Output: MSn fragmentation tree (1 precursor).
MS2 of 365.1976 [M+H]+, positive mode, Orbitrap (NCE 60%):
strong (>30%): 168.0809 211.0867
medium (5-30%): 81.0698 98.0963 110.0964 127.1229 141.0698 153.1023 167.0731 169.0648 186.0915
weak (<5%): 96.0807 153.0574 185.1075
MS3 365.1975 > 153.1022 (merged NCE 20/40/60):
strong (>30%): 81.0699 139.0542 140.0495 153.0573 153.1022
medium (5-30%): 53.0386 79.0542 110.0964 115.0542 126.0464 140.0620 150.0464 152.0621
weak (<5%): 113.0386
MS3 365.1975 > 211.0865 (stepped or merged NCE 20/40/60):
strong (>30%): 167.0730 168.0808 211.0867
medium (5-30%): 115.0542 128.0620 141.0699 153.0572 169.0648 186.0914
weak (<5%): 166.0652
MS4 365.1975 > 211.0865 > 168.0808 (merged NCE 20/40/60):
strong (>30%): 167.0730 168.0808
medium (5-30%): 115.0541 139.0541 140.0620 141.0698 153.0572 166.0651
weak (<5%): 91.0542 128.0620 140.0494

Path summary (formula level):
C21H25N4O2+ -(C13H12N2O)-> C8H13N2O+
C21H25N4O2+ -(C8H14N2O)-> C13H11N2O+ -(CHNO)-> C12H10N+
1. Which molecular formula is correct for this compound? C21H24N4O2
2. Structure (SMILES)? Cc1nc(NC(=O)N2CC(=O)NC3CCCCC32)ccc1-c1ccccc1
